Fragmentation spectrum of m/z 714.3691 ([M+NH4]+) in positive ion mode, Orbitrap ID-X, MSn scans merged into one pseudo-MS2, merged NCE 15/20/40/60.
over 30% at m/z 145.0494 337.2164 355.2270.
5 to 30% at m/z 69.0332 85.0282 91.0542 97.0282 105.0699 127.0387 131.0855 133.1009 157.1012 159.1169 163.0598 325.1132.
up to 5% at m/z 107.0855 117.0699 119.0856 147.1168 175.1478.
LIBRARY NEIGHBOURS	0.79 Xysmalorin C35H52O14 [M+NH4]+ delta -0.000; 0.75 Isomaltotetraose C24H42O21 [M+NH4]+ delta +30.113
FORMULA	C35H52O14
SMILES	OC1C(O)C(CO)OC(OC2C(O)C(CO)OC(OC3CCC4(C)C(=CCC5C4CCC4(C)C(=C6COC(=O)C6)CCC54O)C3)C2O)C1O
